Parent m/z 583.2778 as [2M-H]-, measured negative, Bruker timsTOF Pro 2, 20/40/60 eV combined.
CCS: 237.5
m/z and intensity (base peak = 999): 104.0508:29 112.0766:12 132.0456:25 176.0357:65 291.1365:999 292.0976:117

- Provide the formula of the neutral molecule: C15H20N2O4
- Elemental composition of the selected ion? C30H39N4O8-
- From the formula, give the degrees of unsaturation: 7
- Elucidated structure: CC1CC(O)CN(C(=O)NCc2cccc(C(=O)O)c2)C1
